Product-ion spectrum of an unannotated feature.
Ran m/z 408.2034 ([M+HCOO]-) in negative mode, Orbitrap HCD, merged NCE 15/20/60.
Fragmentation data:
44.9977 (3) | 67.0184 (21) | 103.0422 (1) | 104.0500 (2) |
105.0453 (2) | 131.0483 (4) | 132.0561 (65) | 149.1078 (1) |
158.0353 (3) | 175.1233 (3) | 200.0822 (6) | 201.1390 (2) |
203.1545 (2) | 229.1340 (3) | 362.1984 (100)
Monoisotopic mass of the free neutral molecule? 363.2059
What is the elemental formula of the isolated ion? C22H26N5O3-
Which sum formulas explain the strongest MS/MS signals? 362.1984 C21H24N5O-, 200.0822 C11H10N3O-, 132.0561 C7H6N3-, 131.0483 C7H5N3-, 67.0184 C4H3O-
Peak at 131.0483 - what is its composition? C7H5N3-
What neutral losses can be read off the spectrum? CH2O2 (formic acid from the adduct) to 362.1984
Which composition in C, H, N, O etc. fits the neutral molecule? C21H25N5O
Index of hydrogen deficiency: 12
Which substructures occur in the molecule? amide, benzene ring, imidazole, pyrazole
What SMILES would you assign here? O=C(Nc1ccc2[nH]ncc2c1)C1CCn2c(cnc2C2CCCCC2)C1
